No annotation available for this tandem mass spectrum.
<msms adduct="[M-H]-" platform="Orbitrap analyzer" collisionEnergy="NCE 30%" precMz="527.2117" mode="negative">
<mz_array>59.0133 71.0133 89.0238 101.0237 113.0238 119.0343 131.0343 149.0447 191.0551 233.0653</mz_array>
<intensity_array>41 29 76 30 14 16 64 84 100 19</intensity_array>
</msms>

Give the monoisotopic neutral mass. 528.2207
Precursor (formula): C25H35O12-
Interpreted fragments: 191.0551 C7H11O6-, 149.0447 C5H9O5-, 131.0343 C5H7O4-, 89.0238 C3H5O3-, 59.0133 C2H3O2-
Label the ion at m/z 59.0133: C2H3O2-
Neutral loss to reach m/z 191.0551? C18H24O6
Do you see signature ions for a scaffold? 113.0238 = hexuronic-acid or hexose ring fragment; 59.0133 = acetate or sugar cross-ring ion
Determine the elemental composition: C25H36O12
Index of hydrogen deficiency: 8
Substructures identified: alcohol; glycoside; alkyne
What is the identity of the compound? Coreoside b
Structural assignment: OCC=CC#CC#CC=CCCC(CCO)OC1OC(CO)C(O)C(O)C1OC1OCC(O)C(O)C1O
